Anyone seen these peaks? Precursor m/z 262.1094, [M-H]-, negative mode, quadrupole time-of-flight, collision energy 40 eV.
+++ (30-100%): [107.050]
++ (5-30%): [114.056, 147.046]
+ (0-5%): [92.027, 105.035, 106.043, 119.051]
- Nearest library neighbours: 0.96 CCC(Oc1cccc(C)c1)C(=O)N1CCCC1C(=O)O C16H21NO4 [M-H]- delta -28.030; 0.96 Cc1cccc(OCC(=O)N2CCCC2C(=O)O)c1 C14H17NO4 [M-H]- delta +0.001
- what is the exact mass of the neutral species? 263.1158
- Molecular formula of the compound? C14H17NO4
- Candidate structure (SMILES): Cc1ccc(OCC(=O)N2CCCC2C(=O)O)cc1
